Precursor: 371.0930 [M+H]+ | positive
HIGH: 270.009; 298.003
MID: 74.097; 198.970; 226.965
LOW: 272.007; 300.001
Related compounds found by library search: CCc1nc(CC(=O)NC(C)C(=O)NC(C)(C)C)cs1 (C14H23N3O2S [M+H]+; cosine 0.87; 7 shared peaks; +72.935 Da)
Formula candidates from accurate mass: C17H20Cl2N2O3 (+1.7 ppm), C16H14F4N4S (-4.9 ppm), C15H19ClF4N2S (-9.8 ppm); 156 CHNOPSFCl formulas within 10 ppm
Based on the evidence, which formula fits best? C17H20Cl2N2O3
Ion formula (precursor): C17H21Cl2N2O3+
Compound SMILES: CCN(CC)C(=O)CN(C)C(=O)Cc1coc2c(Cl)c(Cl)ccc12
Instrument: Bruker timsTOF Pro 2
Collision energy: 20 eV
CCS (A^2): 255.9
